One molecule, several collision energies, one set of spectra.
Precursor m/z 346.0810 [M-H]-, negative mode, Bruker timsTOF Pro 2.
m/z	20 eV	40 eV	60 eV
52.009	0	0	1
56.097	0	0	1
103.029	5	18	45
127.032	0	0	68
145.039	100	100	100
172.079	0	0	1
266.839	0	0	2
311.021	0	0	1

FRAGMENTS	145.039 C8H5N2O-
FORMULA	C17H12F3N3O2
SMILES	O=C(NC(c1ccccc1)C(F)(F)F)c1cc(-c2cccnc2)on1
NAME	5-(pyridin-3-yl)-N-(2,2,2-trifluoro-1-phenylethyl)-1,2-oxazole-3-carboxamide
